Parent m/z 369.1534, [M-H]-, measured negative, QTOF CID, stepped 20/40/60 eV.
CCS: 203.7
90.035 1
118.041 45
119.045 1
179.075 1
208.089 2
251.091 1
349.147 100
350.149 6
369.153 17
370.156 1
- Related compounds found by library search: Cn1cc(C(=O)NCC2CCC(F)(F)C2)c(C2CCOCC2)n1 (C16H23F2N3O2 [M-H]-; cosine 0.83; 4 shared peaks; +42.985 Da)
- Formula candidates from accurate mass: C20H20F2N4O (+0.4 ppm), C8H23F4N8O2P (-3.0 ppm), C12H24F6N4S (-5.2 ppm), C14H23ClN8O2 (-7.0 ppm); 80 CHNOPSFCl formulas within 10 ppm
- So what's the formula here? C20H20F2N4O
- Fragment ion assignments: 349.147 C20H18FN4O-, 118.041 C6H4N3-
- From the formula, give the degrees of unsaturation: 12
- Give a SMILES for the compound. O=C(NCC1CCC(F)(F)C1)c1ccc(Cn2nnc3ccccc32)cc1
